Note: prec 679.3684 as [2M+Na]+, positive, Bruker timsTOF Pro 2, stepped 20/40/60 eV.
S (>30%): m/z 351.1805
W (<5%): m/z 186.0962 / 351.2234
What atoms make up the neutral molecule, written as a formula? C18H24N4O2
Give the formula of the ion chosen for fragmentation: C36H48N8NaO4+
